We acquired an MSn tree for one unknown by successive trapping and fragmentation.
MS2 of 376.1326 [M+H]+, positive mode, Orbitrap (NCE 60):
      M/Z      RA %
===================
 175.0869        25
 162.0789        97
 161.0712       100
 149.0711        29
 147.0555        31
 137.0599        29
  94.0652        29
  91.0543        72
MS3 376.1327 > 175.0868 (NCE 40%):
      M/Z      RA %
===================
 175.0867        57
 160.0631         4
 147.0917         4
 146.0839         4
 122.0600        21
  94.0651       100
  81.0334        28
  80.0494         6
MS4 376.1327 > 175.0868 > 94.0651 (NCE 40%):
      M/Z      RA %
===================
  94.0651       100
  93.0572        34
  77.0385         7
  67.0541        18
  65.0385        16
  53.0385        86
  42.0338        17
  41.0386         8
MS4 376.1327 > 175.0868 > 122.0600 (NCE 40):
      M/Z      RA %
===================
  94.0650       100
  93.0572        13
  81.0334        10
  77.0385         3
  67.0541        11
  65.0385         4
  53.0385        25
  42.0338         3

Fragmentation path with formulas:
C18H22N3O4S+ -(C8H11NO3S)-> C10H11N2O+ -(C4H3NO)-> C6H8N+
C18H22N3O4S+ -(C8H11NO3S)-> C10H11N2O+ -(C3H3N)-> C7H8NO+
formula: C18H21N3O4S
smiles: COc1ccc(S(=O)(=O)NCCc2nc(-c3ccco3)cn2C)c(C)c1
